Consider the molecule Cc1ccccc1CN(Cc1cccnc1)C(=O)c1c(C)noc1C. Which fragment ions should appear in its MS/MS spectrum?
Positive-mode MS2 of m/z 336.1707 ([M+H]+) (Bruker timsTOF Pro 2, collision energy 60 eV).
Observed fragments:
STRONG [> 30 %]: 93.0577 94.0654 105.0704 107.0610
MEDIUM [5–30 %]: 77.0392 79.0423 79.0547 80.0499 82.0293 92.0502 103.0547 135.0555
Collision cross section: 178.2
